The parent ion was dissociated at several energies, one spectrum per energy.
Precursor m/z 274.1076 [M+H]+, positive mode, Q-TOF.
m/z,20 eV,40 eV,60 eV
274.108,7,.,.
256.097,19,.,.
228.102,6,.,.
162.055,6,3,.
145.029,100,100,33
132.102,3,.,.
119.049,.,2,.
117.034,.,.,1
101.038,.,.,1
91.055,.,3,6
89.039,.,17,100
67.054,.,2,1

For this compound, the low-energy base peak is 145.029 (C9H5O2+) and the high-energy base peak is 89.039 (C7H5+).
Fragments: 256.097 C15H14NO3+; 145.029 C9H5O2+; 89.039 C7H5+
Formula: C15H15NO4
Smiles: O=C(NC1CCC(C(=O)O)C1)c1cc2ccccc2o1
